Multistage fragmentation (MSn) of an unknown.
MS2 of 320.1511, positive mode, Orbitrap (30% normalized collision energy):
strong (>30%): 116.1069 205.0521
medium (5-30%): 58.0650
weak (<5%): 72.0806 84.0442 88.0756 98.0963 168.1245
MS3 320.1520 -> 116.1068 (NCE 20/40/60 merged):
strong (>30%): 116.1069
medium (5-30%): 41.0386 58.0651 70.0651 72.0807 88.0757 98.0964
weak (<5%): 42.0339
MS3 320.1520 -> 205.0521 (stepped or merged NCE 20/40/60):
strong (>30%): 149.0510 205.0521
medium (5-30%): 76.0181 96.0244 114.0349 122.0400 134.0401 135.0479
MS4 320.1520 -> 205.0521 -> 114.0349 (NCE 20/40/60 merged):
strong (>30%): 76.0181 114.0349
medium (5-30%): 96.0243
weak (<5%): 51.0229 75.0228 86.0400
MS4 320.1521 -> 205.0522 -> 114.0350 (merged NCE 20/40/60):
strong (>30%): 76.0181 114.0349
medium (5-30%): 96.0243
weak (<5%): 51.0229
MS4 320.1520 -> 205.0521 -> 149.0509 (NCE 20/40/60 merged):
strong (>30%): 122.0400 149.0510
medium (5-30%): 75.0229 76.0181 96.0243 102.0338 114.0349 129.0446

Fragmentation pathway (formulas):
C15H19FN5O2+ -(C9H5FN4O)-> C6H14NO+
C15H19FN5O2+ -(C6H13NO)-> C9H6FN4O+ -(CN2O)-> C8H6FN2+
What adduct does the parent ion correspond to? [M+H]+. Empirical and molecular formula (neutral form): C15H18FN5O2. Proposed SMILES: CC1COCCCN1C(=O)Nc1ccn(-c2ncccc2F)n1.
